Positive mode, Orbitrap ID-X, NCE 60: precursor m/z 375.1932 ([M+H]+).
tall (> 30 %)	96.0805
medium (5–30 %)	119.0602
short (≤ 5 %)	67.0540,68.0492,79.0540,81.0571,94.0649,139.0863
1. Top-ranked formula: C21H22N6O
2. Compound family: N-phenylureas
3. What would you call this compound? Glasdegib
4. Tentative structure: CN1CCC(NC(=O)Nc2ccc(C#N)cc2)CC1c1nc2ccccc2[nH]1
